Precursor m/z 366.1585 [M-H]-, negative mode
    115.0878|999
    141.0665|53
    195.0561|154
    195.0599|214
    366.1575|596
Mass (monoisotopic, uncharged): 367.1663
Possible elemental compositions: C18H26ClN3O3 (-1.3 ppm), C17H23F2N5S (+4.2 ppm), C16H25N5O3S (-5.5 ppm), C18H26ClF4N (-8.8 ppm), C9H22ClF4N9 (+9.5 ppm); 54 CHNOPSFCl formulas within 10 ppm
Q: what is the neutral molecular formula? C18H26ClN3O3
RDB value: 7
Tentative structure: CCNC(=O)C(C)NC(=O)NCC1(c2cccc(Cl)c2)CCOCC1
Instrument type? Bruker timsTOF Pro 2
Which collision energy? 20 eV
CCS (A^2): 188.8
